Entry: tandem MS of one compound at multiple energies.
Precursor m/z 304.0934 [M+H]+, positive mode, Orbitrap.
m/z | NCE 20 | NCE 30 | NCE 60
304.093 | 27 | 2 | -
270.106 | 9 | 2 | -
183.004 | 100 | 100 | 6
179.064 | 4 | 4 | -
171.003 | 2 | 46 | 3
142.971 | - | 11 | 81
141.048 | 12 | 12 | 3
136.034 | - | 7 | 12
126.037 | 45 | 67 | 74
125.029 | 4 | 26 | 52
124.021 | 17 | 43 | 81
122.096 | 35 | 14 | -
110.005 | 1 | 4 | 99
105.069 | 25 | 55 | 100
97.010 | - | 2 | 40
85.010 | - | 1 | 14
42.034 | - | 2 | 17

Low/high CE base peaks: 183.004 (C7H7N2S2+) / 105.069 (C8H9+).
FRAGMENTS	183.004 C7H7N2S2+, 141.048 C6H9N2S+, 126.037 C6H8NS+, 125.029 C6H7NS+, 124.021 C6H6NS+, 122.096 C8H12N+, 110.005 C5H4NS+, 105.069 C8H9+
FORMULA	C15H17N3S2
NAME	1-(2-thienyl)ethanone N-(2-phenylethyl)thiosemicarbazone
SMILES	CC(=NNC(=S)NCCc1ccccc1)c1cccs1
